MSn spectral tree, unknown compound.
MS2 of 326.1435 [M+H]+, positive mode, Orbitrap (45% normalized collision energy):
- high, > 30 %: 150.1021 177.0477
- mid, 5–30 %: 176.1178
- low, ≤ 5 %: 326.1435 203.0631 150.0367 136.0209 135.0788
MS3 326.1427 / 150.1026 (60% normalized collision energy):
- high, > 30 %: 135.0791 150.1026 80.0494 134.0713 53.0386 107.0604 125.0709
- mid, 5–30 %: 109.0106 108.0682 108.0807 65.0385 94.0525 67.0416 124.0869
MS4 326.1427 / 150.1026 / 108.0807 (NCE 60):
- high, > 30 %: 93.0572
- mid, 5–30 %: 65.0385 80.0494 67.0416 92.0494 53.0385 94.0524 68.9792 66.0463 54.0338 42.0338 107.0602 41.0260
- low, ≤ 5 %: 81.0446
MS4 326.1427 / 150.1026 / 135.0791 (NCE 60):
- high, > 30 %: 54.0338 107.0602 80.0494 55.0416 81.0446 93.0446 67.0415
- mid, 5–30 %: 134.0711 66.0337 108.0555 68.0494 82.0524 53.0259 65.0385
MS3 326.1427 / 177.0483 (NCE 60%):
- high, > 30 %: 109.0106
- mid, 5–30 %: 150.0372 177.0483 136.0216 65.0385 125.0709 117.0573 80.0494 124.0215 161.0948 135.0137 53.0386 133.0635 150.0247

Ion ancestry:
C17H20N5S+, minus C9H8N2S gives C8H12N3+, minus CH2N2 gives C7H10N+
C17H20N5S+, minus C9H8N2S gives C8H12N3+, minus CH3 gives C7H9N3+
C17H20N5S+, minus C8H11N3 gives C9H9N2S+
Formula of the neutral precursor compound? C17H19N5S. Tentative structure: CCc1cnc(N2CCN(c3nc4ccccc4s3)CC2)nc1.
